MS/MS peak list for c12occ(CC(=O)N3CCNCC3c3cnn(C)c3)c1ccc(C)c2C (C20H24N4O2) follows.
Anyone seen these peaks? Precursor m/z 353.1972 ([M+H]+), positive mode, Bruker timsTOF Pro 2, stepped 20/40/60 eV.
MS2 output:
# strong
159.081 [C11H11O+] 230.118 [C14H16NO2+] 353.198 [C20H25N4O2+]
# medium
218.154 187.075 [C12H11O2+] 91.055 150.036 131.086 [C10H11+] 116.063 [C9H8+] 336.171 [C20H22N3O2+]
# weak
115.055 [C9H7+] 202.123 [C13H16NO+] 124.087 [C6H10N3+]
CCS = 190.4
